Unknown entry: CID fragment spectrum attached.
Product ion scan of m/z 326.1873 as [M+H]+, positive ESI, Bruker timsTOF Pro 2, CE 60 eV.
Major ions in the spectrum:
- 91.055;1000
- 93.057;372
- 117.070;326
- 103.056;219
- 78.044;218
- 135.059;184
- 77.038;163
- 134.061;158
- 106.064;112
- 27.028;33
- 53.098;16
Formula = C19H23N3O2
Groups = amide, primary amine, benzene ring
Smiles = CNC(=O)c1ccc(NC(=O)C(N)CCc2ccccc2)c(C)c1
Name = 4-[(2R)-2-amino-4-phenylbutanamido]-N,3-dimethylbenzamide
